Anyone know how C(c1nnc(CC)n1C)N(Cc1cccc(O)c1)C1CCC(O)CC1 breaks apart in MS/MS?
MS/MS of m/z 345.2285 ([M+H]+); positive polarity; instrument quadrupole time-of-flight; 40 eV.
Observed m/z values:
Dominant (30-100%): 107.050
Intermediate (5-30%): 136.076 / 234.149 / 81.070
Minor (0-5%): 79.055 / 77.039
CCS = 184.8
